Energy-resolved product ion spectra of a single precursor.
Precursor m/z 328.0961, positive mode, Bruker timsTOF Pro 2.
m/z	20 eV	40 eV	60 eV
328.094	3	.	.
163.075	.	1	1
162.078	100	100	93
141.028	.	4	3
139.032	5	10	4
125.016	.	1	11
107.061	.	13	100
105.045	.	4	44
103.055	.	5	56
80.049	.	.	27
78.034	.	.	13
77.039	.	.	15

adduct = [M+H]+
fragments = 162.078 C7H8N5+, 125.016 C7H6Cl+, 103.055 C8H7+, 80.049 C5H6N+, 78.034 C5H4N+, 77.039 C6H5+
formula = C16H14ClN5O
smiles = O=C(CCc1ccccc1Cl)Nc1nnc(-c2ccccn2)[nH]1
